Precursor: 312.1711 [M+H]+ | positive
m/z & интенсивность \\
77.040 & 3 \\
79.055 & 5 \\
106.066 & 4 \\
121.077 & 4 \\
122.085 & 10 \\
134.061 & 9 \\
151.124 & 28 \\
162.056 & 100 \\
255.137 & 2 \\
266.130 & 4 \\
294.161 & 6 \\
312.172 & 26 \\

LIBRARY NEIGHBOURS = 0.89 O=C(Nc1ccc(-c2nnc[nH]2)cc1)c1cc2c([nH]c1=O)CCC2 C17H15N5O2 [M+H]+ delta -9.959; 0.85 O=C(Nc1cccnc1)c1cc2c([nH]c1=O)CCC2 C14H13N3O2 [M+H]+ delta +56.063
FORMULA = C18H21N3O2
PRECURSOR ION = C18H22N3O2+
SMILES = CCN(C)c1cccc(NC(=O)c2cc3c([nH]c2=O)CCC3)c1
INSTRUMENT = Bruker timsTOF Pro 2
COLLISION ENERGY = stepped 20/40/60 eV
CCS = 183.3
